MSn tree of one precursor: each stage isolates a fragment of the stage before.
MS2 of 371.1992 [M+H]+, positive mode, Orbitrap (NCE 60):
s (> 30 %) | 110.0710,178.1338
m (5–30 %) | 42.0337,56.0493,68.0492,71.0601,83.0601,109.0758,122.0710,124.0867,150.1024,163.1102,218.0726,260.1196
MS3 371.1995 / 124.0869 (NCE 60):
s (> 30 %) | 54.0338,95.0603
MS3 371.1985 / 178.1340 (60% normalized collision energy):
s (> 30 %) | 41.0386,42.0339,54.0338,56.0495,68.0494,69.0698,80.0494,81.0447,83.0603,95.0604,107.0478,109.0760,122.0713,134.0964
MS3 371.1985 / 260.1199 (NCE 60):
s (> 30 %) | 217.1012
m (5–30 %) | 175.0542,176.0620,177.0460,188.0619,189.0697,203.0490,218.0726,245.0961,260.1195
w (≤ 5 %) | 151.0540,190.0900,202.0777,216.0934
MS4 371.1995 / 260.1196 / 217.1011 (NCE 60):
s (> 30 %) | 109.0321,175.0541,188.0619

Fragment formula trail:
C19H24FN6O+, minus C13H14FN3O gives C6H10N3+
C19H24FN6O+, minus C9H8FN3O gives C10H16N3+
C19H24FN6O+, minus C5H9N3 gives C14H15FN3O+, minus C2H3O gives C12H12FN3+
1. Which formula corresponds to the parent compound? C19H23FN6O
2. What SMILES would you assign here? COc1ccc2c(NC3CCCN(c4cc(C)nn4C)C3)ncnc2c1F
